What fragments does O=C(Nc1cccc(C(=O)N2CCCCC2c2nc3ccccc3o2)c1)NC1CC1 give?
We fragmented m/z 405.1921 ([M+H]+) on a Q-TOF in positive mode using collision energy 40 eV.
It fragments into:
BEGIN PEAKS
146.024:100% C8H4NO2+
203.082:92% C11H11N2O2+
120.045:7% C7H6NO+
118.029:4% C7H4NO+
92.050:3% C6H6N+
END PEAKS
Ion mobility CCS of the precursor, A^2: 198.2
